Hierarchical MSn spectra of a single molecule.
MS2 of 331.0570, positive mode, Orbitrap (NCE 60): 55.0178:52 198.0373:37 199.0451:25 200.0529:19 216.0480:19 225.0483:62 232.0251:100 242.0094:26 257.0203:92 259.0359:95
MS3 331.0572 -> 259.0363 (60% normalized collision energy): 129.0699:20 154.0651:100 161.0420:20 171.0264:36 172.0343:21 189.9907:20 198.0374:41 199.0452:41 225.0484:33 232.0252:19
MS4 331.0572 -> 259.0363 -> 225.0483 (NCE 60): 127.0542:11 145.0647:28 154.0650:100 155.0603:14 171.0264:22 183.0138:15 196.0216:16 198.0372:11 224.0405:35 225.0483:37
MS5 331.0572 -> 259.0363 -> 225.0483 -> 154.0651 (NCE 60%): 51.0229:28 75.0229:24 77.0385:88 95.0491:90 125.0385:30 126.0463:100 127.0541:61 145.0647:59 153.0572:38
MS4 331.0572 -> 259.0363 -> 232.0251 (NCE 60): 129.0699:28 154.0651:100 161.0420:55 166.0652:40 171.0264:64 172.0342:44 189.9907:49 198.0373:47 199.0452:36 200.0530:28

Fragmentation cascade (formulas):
C16H15N2O2S2+ -(C3H4O2)-> C13H11N2S2+ -(H2S)-> C13H9N2S+
C16H15N2O2S2+ -(C3H4O2)-> C13H11N2S2+ -(CHN)-> C12H10NS2+
Note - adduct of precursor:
[M+H]+
Determine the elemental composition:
C16H14N2O2S2
What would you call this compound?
TTP 22
Please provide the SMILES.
Cc1ccc(-c2csc3ncnc(SCCC(=O)O)c23)cc1
